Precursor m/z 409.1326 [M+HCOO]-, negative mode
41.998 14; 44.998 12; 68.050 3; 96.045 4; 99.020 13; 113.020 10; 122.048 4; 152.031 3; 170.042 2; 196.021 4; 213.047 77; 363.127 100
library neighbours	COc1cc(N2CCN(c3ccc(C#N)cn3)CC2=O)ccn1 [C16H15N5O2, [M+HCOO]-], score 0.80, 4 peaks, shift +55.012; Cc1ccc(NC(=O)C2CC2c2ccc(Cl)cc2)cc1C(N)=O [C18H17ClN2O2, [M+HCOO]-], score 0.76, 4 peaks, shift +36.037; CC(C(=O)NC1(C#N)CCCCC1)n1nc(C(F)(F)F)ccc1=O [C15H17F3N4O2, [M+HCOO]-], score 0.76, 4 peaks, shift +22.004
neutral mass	364.1347
candidate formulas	C17H18F2N4O3 (-0.8 ppm), C11H26ClFN4O4S (-0.9 ppm), C16H22F2O7 (+2.8 ppm); 52 CHNOPSFCl formulas within 5 ppm
formula	C17H18F2N4O3
fragments	363.127 C17H17F2N4O3-, 122.048 C6H6N2O-, 99.020 C3H3N2O2-, 96.045 C5H6NO-, 41.998 CNO-
rdbe	10
smiles	c1(C2CCCN(C(=O)CNC(=O)c3ccc(F)c(F)c3)C2)nc(C)no1
instrument	Orbitrap ID-X
collision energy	stepped or merged NCE 15/20/60
